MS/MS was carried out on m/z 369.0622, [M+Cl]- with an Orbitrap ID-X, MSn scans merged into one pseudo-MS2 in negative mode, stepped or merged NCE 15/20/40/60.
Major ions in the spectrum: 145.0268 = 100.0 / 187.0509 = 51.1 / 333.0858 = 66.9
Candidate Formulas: C17H13F3N2O2 (-0.3 ppm), C15H10N8O2 (+0.4 ppm), C8H15F4N6O2P (-0.7 ppm), C10H22O10S (-1.7 ppm); 46 CHNOPSFCl formulas within 5 ppm
Formula: C17H13F3N2O2
Groups: amide; lactam; benzene ring; trifluoromethyl
Smiles: CN1C(=O)Cc2cc(NC(=O)c3ccccc3C(F)(F)F)ccc21
